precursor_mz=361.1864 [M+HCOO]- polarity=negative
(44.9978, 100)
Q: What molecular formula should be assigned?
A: C16H28O6
Q: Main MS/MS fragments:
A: 44.9978 CHO2-
Q: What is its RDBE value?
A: 3
Q: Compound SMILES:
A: CC(C)=CC1C(COC2OC(CO)C(O)C(O)C2O)C1(C)C
Q: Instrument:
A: Orbitrap ID-X
Q: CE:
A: 60% (normalized)
